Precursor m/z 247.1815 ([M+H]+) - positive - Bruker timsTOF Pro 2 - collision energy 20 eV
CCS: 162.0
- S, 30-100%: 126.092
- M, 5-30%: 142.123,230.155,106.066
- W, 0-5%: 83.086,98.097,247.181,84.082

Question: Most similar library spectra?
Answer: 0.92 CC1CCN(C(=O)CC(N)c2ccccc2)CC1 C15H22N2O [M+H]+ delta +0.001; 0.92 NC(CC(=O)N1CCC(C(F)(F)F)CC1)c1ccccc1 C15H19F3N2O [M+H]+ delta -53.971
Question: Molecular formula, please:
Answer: C15H22N2O
Question: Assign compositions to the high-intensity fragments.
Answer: 230.155 C15H20NO+, 142.123 C8H16NO+, 126.092 C7H12NO+, 106.066 C7H8N+, 98.097 C6H12N+, 83.086 C6H11+
Question: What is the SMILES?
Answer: CC1CCCN(C(=O)CC(N)c2ccccc2)C1
